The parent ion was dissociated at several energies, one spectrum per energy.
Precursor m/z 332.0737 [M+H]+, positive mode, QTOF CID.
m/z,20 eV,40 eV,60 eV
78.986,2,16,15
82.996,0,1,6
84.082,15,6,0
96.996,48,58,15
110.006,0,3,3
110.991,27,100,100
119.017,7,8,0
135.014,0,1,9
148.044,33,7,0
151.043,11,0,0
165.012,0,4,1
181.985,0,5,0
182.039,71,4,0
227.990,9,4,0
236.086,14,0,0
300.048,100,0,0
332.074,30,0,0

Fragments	300.048 C11H14N3O3S2+, 182.039 C7H8N3OS+, 151.043 C5H11O3S+, 148.044 C5H10NO2S+, 78.986 CH3O2S+
Formula	C12H17N3O4S2
Smiles	CCC(CS(=O)(=O)NCc1noc(-c2cccs2)n1)OC
Name	2-methoxy-N-{[5-(thiophen-2-yl)-1,2,4-oxadiazol-3-yl]methyl}butane-1-sulfonamide
